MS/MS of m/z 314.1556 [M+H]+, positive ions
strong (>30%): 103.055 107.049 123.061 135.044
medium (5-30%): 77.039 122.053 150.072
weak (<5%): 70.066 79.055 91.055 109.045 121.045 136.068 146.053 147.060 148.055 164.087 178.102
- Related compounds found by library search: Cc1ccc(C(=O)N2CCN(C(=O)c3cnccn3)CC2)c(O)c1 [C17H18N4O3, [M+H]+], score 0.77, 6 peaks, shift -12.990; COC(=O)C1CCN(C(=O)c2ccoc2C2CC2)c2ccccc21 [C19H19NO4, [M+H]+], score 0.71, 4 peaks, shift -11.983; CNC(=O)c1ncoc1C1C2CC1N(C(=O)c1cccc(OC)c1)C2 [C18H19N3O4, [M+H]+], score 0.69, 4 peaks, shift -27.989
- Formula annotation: C19H20FNO2
- Top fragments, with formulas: 150.072 C9H9FN+, 135.044 C8H7O2+, 123.061 C8H8F+, 107.049 C7H7O+, 103.055 C8H7+
- Key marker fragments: 109.045 = fluorobenzyl
- Note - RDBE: 10
- Report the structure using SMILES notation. O=C(O)c1ccc(CN(CCc2ccc(F)cc2)C2CC2)cc1
- Instrument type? Bruker timsTOF Pro 2
- Energy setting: 40 eV
- CCS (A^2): 172.5
